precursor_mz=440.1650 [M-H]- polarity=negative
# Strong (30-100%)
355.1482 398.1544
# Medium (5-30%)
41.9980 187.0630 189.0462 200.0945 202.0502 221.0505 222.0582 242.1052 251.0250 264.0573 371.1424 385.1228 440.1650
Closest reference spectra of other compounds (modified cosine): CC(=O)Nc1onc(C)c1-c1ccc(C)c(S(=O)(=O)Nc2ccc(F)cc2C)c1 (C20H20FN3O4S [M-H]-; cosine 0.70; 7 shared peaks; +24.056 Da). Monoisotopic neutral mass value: 441.1722. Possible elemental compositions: C23H27N3O4S (+0.1 ppm), C17H32ClF4NO3S (-1.1 ppm), C20H31ClF3NO2S (+1.5 ppm), C16H31ClF3NO7 (-4.2 ppm); 90 CHNOPSFCl formulas within 5 ppm. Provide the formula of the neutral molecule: C23H27N3O4S. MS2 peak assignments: 398.1544 C21H24N3O3S-, 371.1424 C20H23N2O3S-, 355.1482 C20H23N2O2S-, 242.1052 C14H14N2O2-, 222.0582 C11H12NO2S-, 221.0505 C11H11NO2S-, 41.9980 CNO-. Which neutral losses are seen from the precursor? C2H2O (ketene) to 398.1544. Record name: N-(3-ETHYL-4-{4-METHYL-3-[(2,4,6-TRIMETHYLPHENYL)SULFAMOYL]PHENYL}-1,2-OXAZOL-5-YL)ACETAMIDE. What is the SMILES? CCc1noc(NC(C)=O)c1-c1ccc(C)c(S(=O)(=O)Nc2c(C)cc(C)cc2C)c1. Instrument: Orbitrap ID-X. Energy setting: NCE 30.
